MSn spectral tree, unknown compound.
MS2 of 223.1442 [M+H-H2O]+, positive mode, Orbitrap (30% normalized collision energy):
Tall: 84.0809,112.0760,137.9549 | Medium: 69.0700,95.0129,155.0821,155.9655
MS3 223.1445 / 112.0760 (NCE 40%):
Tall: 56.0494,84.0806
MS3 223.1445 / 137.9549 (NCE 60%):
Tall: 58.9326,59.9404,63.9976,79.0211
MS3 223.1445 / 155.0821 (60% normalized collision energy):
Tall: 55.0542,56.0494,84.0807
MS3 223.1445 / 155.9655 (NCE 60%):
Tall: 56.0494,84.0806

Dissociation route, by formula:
C12H19N2O2+, minus C6H9NO gives C6H10NO+
C12H19N2O2+, minus C5H8 gives C7H11N2O2+
formula: C12H20N2O3
smiles: O=C(O)C1CCCN(C(=O)NC2CCCC2)C1
